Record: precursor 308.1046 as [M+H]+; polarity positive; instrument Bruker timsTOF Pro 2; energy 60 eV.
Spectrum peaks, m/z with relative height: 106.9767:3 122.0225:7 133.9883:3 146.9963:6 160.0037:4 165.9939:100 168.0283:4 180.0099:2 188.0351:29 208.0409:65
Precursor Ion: C12H17F3N3OS+
Formula: C12H16F3N3OS
Smiles: CC(N)C(=O)N1CCCC(c2nc(C(F)(F)F)cs2)C1
